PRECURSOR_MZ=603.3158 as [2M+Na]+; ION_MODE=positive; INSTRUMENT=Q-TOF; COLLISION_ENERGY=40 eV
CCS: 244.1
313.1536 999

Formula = C16H22N2O3
Precursor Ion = C32H44N4NaO6+
